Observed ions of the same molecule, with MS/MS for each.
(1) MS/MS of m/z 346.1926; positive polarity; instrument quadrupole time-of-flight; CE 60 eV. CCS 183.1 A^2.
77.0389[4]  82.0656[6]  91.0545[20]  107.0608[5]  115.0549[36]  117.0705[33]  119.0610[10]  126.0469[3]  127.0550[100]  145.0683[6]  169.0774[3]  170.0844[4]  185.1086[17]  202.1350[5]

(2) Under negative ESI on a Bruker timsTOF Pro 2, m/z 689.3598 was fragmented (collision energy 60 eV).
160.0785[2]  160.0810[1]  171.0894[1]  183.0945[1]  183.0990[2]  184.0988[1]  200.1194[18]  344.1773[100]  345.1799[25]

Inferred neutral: 345.1853 from 346.1926 as [M+H]+; 345.1835 from 689.3598 as [2M-H]-
Formula: C22H23N3O
Fragments: from the [2M-H]- precursor, 344.1773 C22H22N3O-, 200.1194 C12H14N3-
Smiles: O=C(C1CC1c1ccccc1)N1CCC(c2nc3ccccc3[nH]2)CC1
